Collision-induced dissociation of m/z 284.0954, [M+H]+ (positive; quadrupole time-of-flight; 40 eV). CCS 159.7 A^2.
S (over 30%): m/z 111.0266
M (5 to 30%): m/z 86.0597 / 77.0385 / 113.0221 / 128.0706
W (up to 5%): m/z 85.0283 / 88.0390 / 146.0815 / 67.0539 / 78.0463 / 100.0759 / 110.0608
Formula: C13H17NO4S
Smiles: CC(C(=O)N1CCOC(CC(=O)O)C1)c1cccs1
